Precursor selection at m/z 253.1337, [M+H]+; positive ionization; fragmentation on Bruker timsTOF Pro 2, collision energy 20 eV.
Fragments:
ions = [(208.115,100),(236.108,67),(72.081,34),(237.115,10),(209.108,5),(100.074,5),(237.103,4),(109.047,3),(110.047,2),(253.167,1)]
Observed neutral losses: H3N (ammonia) to 236.108; CH3NO (formamide (or NH3 + CO)) to 208.115. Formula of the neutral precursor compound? C13H17FN2O2. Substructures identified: amide; benzene ring; aryl fluoride. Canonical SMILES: CC(C)(CNC(=O)Cc1cccc(F)c1)C(N)=O. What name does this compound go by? 3-[2-(3-fluorophenyl)acetamido]-2,2-dimethylpropanamide.
